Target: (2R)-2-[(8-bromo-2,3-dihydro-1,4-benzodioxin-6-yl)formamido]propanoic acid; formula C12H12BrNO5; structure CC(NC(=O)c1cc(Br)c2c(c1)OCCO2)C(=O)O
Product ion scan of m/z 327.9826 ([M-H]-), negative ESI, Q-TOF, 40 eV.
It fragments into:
#m/z	relative abundance
78.9181	100
133.0280	2
148.0402	6
161.0107	7
204.0655	17
CCS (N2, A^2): 184.4
